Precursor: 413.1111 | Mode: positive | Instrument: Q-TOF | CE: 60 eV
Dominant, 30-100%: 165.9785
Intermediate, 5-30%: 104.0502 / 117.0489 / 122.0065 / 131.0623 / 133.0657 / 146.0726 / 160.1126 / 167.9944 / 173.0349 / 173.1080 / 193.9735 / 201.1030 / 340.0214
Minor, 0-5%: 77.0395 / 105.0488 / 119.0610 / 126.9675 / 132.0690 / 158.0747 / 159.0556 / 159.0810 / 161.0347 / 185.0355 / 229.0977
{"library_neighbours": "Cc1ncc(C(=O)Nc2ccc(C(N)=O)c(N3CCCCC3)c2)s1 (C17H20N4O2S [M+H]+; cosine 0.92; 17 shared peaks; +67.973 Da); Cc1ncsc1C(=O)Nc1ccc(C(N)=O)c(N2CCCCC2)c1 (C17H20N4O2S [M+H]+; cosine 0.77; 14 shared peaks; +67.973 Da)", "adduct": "[M+H]+", "candidate_formulas": "C17H18F6N2OS (-1.4 ppm), C20H20N4O2S2 (+2.6 ppm), C13H21ClF4N2O6 (+3.4 ppm), C30H14F2 (-6.1 ppm); 246 CHNOPSFCl formulas within 10 ppm", "formula": "C20H20N4O2S2", "fragments": "193.9735 C8H4NOS2+, 173.1080 C11H13N2+, 165.9785 C7H4NS2+", "groups": "amide; aniline nitrogen; benzene ring; piperidine; thiophene; thiazole", "name": "N-[4-carbamoyl-3-(piperidin-1-yl)phenyl]-2-(thiophen-3-yl)-1,3-thiazole-5-carboxamide", "smiles": "NC(=O)c1ccc(NC(=O)c2cnc(-c3ccsc3)s2)cc1N1CCCCC1"}
